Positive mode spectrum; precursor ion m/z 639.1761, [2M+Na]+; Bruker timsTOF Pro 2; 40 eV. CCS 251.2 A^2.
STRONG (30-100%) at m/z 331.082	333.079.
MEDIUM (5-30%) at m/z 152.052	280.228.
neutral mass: 308.0928
formula: C15H17ClN2O3
